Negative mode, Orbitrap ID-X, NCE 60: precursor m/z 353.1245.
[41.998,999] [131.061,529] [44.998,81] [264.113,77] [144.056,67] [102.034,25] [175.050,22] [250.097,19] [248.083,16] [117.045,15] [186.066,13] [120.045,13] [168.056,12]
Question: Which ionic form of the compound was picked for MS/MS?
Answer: [M+HCOO]-
Question: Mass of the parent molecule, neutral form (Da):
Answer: 308.1273
Question: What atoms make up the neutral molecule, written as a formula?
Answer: C17H16N4O2
Question: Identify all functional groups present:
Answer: amide, benzene ring, imidazole
Question: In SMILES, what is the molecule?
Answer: NC(=O)Cn1c(CNC(=O)c2ccccc2)nc2ccccc21
